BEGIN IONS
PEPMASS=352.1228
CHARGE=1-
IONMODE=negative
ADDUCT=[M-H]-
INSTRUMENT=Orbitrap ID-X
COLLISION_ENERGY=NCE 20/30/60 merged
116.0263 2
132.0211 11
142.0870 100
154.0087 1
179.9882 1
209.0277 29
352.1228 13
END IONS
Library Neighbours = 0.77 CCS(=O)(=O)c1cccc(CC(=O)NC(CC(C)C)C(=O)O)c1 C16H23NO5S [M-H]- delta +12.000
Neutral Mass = 353.1297
Formula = C17H23NO5S
Precursor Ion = C17H22NO5S-
Fragments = 209.0277 C10H9O3S-, 142.0870 C7H12NO2-
Smiles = C(C(=O)NC1(C(=O)O)CCCCC1)c1ccc(S(=O)(=O)CC)cc1
